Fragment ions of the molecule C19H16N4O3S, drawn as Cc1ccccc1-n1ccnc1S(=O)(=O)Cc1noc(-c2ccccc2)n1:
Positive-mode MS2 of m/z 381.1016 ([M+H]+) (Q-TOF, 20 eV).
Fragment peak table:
m/z:
381.1024 223.0543 159.0926 205.0437 225.0520 105.0343 196.0877 317.1403 262.1346
intensity:
100.0 95.3 20.5 19.8 6.3 5.8 3.3 3.0 2.5
label:
[C19H17N4O3S+] - [C10H11N2+] [C10H9N2OS+] - - - - -
Collision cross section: 185.3
